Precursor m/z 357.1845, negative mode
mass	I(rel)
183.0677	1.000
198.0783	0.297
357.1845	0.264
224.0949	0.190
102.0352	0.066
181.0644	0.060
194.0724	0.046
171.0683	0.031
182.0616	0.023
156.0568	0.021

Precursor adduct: [M-H]-. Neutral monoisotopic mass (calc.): 358.1906. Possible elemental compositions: C18H31O5P (+2.4 ppm), C21H22N6 (+3.3 ppm), C16H28FN4O2P (-4.5 ppm), C13H26N8O2S (+5.1 ppm), C14H31FN2O5S (-5.6 ppm); 54 CHNOPSFCl formulas within 10 ppm. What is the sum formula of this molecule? C21H22N6. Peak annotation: 224.0949 C12H10N5-, 198.0783 C10H8N5-, 183.0677 C10H7N4-, 171.0683 C9H7N4-, 102.0352 C7H4N-. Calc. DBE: 14. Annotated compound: N-{3-methyl-[1,2,4]triazolo[3,4-a]phthalazin-6-yl}-1-phenylpiperidin-4-amine. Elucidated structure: Cc1nnc2c3ccccc3c(NC3CCN(c4ccccc4)CC3)nn12. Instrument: Bruker timsTOF Pro 2. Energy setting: 40 eV. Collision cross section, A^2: 194.2.
